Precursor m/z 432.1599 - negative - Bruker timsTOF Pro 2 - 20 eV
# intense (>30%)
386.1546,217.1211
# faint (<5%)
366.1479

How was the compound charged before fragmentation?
[M+HCOO]-
Monoisotopic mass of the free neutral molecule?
387.1619
Possible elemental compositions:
C18H19F2N7O (-0.6 ppm), C13H31ClN5O2PS (-2.0 ppm), C17H26FN3O4S (-2.9 ppm), C13H25F3N5O3P (-7.8 ppm), C17H29N3O3S2 (-8.6 ppm); 95 CHNOPSFCl formulas within 10 ppm
Give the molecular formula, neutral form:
C18H19F2N7O
Putative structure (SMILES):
C1CN(c2ncnc3c2cnn3C)CCN1C(=O)NCc1ccc(F)cc1F
